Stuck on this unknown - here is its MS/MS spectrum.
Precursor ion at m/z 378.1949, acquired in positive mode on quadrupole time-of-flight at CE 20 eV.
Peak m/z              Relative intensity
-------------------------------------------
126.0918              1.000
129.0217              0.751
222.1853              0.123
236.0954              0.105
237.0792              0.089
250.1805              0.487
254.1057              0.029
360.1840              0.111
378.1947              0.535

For [M+H]+ the neutral molecule weighs 378.1949 - 1.0073 = 377.1876.
58 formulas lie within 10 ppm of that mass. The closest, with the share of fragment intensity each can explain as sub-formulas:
C15H25F2N5O4 +0.4 ppm, 100%
C17H31NO6S +1.1 ppm, 100%
C20H28ClN3O2 +1.6 ppm, 100%
No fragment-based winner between C20H28ClN3O2 and C15H25F2N5O4; C20H28ClN3O2 is assigned (+1.6 ppm, RDBE 8).
How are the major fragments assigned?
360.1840 C20H27ClN3O+, loss of water (H2O)
250.1805 C15H24NO2+, loss of C5H5ClN2
237.0792 C12H14ClN2O+, loss of C8H15NO
236.0954 C12H15ClN3+, loss of C8H14O2
222.1853 C14H24NO+, loss of C6H5ClN2O
129.0217 C5H6ClN2+, loss of C15H23NO2
126.0918 C7H12NO+, loss of C13H17ClN2O
Hence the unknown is O=C(CC1CCCCC1)NC1CCC(C(=O)Nc2ncccc2Cl)CC1, corresponding to C20H28ClN3O2.
